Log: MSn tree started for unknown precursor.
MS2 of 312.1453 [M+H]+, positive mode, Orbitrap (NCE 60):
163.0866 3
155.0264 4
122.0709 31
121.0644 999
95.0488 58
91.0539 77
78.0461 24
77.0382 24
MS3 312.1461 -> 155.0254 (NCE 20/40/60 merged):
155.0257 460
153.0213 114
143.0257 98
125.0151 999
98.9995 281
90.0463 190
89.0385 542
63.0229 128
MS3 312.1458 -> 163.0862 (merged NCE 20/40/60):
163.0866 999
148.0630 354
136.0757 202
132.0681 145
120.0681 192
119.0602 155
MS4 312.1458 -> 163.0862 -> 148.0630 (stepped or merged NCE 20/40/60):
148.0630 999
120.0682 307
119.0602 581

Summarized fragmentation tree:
C16H18N5O2+ -(C7H7N3O)-> C9H11N2O+ -(CH3)-> C8H8N2O+
- Which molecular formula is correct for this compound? C16H17N5O2
- Deduced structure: COc1ccc(Cc2noc(C3CCc4ncnn4C3)n2)cc1
